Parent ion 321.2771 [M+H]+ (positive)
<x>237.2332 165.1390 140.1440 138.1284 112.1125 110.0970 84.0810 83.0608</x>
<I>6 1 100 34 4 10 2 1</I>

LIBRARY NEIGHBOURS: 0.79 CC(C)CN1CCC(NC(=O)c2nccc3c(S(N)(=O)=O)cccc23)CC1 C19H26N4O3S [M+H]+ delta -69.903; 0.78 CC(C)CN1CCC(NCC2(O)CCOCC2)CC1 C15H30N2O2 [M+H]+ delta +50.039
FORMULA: C17H32N6
SMILES: CC1CCCCN1CCC1CCN(C(C)c2nnnn2C)CC1
INSTRUMENT: Bruker timsTOF Pro 2
COLLISION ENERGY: 40 eV
CCS: 174.1
